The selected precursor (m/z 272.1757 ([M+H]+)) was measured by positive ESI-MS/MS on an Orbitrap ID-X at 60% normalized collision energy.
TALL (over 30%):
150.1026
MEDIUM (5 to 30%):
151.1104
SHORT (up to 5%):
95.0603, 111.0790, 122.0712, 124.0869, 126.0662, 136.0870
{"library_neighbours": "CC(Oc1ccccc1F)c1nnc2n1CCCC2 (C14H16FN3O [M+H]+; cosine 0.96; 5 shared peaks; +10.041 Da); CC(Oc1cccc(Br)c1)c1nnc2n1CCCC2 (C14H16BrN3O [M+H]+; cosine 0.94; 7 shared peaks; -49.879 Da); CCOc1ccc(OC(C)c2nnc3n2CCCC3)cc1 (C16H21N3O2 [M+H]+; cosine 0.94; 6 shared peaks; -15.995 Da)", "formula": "C16H21N3O", "precursor_ion": "C16H22N3O+", "fragments": "151.1104 C8H13N3+; 150.1026 C8H12N3+; 136.0870 C7H10N3+", "groups": "benzene ring", "smiles": "Cc1cccc(OC(C)c2nnc3n2CCCC3)c1C"}
